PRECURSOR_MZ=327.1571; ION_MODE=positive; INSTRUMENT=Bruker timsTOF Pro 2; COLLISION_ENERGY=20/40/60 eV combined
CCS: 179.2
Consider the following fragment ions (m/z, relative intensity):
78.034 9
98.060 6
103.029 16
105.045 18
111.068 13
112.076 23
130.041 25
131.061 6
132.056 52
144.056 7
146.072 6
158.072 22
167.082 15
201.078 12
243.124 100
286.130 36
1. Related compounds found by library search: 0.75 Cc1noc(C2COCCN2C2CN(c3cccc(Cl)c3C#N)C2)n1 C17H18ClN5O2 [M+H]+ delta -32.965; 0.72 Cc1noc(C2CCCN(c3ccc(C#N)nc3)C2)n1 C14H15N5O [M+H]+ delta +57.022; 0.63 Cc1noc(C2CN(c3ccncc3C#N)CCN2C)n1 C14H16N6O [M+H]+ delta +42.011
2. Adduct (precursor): [M+H]+
3. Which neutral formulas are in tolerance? C14H31O2PS2 (-1.5 ppm), C16H18N6O2 (+2.1 ppm), C15H23ClN4O2 (-3.5 ppm), C12H24ClFN4O3 (-7.0 ppm), C13H22N6O2S (-8.2 ppm); 48 CHNOPSFCl formulas within 10 ppm
4. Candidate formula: C16H18N6O2
5. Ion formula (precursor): C16H19N6O2+
6. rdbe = 11
7. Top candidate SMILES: Cc1noc(C2COCCN2C2CN(c3cccnc3C#N)C2)n1
